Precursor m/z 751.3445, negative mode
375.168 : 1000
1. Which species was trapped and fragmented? [2M-H]-
2. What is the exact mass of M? 376.1760
3. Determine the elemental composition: C19H20N8O
4. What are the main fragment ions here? 375.168 C19H19N8O-
5. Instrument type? Bruker timsTOF Pro 2
6. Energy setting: 20 eV
7. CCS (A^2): 277.7
